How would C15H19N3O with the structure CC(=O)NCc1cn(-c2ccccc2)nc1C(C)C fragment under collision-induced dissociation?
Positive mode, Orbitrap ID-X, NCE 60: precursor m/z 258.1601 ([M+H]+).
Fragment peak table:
dominant, 30-100% | 95.049 / 117.057 / 118.065 / 128.049 [C9H6N+] / 130.065 / 145.076 [C9H9N2+] / 146.060 / 157.076 [C10H9N2+] / 159.092 [C10H11N2+] / 171.092 [C11H11N2+] / 199.123 [C13H15N2+]
intermediate, 5-30% | 91.054 / 103.054 / 104.049 [C7H6N+] / 132.081 / 140.050 [C10H6N+] / 142.053 [C9H6N2+] / 158.084 [C10H10N2+] / 183.092 [C12H11N2+] / 185.108 [C12H13N2+]
